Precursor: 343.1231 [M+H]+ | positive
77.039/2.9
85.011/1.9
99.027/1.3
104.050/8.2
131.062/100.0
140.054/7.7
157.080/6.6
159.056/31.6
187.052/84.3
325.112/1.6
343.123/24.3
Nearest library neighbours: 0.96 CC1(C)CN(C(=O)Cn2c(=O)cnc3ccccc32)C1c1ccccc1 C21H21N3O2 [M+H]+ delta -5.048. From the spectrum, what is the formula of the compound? C17H18N4O2S. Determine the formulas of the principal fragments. 187.052 C10H7N2O2+; 159.056 C9H7N2O+; 131.062 C8H7N2+. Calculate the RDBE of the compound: 11. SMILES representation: CC(C)c1csc(CNC(=O)Cn2c(=O)cnc3ccccc32)n1. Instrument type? Bruker timsTOF Pro 2. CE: 20/40/60 eV combined. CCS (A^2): 176.9.
